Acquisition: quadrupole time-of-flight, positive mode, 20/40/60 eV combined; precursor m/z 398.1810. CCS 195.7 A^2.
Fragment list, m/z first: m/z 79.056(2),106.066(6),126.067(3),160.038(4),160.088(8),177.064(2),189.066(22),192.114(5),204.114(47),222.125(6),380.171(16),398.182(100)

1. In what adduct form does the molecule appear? [M+H]+
2. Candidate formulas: C18H22F3N5O2 (+2.9 ppm), C11H27F4N7S2 (+8.0 ppm), C15H31N3O5S2 (+8.1 ppm); 88 CHNOPSFCl formulas within 10 ppm
3. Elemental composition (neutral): C18H22F3N5O2
4. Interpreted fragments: 380.171 C18H21F3N5O+; 222.125 C11H16N3O2+; 189.066 C10H9N2O2+; 160.038 C7H5F3N+
5. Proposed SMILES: n1c(C)cc(C(F)(F)F)cc1NCC1CC(c2nnc3n2CCOC3)CC1O
